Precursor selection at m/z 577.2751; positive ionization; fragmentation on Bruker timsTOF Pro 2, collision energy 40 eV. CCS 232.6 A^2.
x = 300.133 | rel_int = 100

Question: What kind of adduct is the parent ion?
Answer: [2M+Na]+
Question: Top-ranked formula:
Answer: C14H19N3O3
Question: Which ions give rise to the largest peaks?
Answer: 300.133 C14H19N3NaO3+
